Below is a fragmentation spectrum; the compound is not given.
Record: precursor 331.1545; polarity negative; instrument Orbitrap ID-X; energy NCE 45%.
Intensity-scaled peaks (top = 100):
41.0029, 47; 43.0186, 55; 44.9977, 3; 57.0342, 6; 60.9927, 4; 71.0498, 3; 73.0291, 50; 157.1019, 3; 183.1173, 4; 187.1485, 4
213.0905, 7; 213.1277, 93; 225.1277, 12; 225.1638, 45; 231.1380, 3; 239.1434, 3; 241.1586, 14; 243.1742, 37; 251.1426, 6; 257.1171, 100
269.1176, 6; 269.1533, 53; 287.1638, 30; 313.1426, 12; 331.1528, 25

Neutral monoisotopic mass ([M-H]-): 331.1545 + 1.0073 = 332.1618 Da
21 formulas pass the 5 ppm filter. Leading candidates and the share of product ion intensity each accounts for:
C9H22F2N6O5 -0.6 ppm, 100%
C13H25N4O4P +1.3 ppm, 100%
C19H24O5 -1.8 ppm, 100%
C10H26FN4O5P -2.1 ppm, 99%
Equal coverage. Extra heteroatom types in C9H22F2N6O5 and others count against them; C19H24O5 stands (-1.8 ppm, RDBE 8).
Explaining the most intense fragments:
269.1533 C18H21O2-, loss of CH2O3
257.1171 C16H17O3-, loss of C3H6O2 (methyl acetate or propionic acid)
213.1277 C15H17O-, loss of C4H6O4
73.0291 C3H5O2-, loss of C16H18O3
43.0186 C2H3O-, loss of C17H20O4
Structural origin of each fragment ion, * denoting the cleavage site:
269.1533 *C1C2C3(CCC(*)C2(C)C(=O)O3)C2CCC3CC12CC3=C
Superclass/class: Lipids and lipid-like molecules > Prenol lipids > Diterpenoids
Everything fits Gibberellin A4, C19H24O5, SMILES C=C1CC23CC1CCC2C12CCC(O)C(C)(C(=O)O1)C2C3C(=O)O.
